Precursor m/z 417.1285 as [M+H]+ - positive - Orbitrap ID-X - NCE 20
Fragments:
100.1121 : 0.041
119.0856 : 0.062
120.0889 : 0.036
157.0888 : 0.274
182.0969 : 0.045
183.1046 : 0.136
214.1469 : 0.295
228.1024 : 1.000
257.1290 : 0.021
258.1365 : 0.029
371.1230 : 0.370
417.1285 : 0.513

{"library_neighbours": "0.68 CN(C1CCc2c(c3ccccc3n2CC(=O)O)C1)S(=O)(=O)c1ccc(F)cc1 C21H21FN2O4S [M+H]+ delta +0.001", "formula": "C21H21FN2O4S", "smiles": "CN(C1CCc2c(CC(=O)O)c3ccccc3n2C1)S(=O)(=O)c1ccc(F)cc1"}
